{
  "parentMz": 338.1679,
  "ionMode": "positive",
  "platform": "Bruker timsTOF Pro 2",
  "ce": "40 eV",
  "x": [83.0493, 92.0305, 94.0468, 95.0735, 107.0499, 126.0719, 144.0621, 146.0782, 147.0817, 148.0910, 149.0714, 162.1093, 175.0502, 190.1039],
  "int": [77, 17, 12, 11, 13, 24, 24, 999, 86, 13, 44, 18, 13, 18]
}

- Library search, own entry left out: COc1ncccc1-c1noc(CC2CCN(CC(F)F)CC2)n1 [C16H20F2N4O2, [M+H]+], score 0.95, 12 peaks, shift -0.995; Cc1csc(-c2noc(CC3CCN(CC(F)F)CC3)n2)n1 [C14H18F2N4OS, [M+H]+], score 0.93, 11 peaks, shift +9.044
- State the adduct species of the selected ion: [M+H]+
- Molecular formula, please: C17H21F2N3O2
- How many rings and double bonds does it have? 8
- What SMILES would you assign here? COc1cccc(-c2noc(CC3CCN(CC(F)F)CC3)n2)c1
- Which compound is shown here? 1-(2,2-difluoroethyl)-4-{[3-(3-methoxyphenyl)-1,2,4-oxadiazol-5-yl]methyl}piperidine
